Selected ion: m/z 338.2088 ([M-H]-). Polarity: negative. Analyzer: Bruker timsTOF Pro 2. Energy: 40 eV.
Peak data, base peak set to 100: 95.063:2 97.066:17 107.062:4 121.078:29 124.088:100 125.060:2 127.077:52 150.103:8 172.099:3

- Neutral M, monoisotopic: 339.2158
- Give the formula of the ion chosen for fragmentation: C17H28N3O4-
- Peak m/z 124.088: C6H10N3-
- Suggest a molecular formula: C17H29N3O4
- Rings/DBs: 5
- List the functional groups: amide, alcohol, methoxy, pyrazole
- SMILES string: O=C(NCc1c(C)nn(CCOC)c1C)C(C)(O)C1CCOCC1
